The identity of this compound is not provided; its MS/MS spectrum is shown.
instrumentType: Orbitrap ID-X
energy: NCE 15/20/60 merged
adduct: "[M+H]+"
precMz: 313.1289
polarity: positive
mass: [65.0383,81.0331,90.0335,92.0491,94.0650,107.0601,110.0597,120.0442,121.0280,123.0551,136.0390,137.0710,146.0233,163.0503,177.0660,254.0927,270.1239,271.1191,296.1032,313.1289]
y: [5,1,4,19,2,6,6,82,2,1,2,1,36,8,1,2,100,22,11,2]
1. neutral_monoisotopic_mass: 312.1222
2. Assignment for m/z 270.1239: C15H16N3O2+
3. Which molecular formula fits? C16H16N4O3
4. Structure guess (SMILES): CC(=O)Nc1ccc(NC(=O)c2ccc(NC(N)=O)cc2)cc1
